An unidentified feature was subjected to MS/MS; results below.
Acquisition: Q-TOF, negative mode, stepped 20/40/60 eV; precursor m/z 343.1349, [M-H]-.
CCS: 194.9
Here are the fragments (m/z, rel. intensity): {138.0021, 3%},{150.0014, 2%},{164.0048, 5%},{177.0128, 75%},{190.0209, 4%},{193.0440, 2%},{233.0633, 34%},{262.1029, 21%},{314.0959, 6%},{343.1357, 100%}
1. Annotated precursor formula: C16H19N6OS-
2. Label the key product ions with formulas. 314.0959 C14H14N6OS-; 262.1029 C13H16N3OS-; 177.0128 C8H5N2OS-
3. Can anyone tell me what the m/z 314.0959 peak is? C14H14N6OS-
4. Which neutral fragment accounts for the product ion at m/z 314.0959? C2H5
5. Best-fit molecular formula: C16H20N6OS
6. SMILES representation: CCOc1ccc2nc(N3CCN(Cc4nc[nH]n4)CC3)sc2c1
